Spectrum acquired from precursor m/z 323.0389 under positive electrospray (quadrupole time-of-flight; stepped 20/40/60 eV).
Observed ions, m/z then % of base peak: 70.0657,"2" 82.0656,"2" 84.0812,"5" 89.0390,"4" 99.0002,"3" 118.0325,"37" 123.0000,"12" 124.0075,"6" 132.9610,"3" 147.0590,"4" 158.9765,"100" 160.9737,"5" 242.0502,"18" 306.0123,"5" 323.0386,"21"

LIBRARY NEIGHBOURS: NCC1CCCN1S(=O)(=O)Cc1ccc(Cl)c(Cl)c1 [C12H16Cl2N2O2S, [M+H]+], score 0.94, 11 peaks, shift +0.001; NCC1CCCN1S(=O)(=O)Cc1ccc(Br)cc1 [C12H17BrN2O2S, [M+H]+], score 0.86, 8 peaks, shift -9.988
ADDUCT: [M+H]+
FORMULA: C12H16Cl2N2O2S
NEUTRAL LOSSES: H3N (ammonia) to 306.0123
SMILES: NCC1CCCN1S(=O)(=O)Cc1cc(Cl)cc(Cl)c1
